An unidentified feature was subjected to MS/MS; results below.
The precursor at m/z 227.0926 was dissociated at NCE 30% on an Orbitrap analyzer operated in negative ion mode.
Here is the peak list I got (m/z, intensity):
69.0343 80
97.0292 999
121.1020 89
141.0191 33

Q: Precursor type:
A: [M-H]-
Q: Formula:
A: C11H16O5
Q: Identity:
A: Aspertamarinoic acid
Q: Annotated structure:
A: C1(=O)OC(C(O)CCCC)C(C(=O)O)=C1C
